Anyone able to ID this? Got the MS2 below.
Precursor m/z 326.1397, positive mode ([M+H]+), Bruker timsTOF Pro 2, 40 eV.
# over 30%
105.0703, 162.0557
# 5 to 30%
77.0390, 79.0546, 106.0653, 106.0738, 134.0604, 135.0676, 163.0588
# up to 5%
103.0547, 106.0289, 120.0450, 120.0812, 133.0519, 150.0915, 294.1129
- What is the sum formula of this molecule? C19H19NO4
- Structure, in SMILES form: COC(=O)c1cccc2c1OCCN2C(=O)Cc1ccccc1C
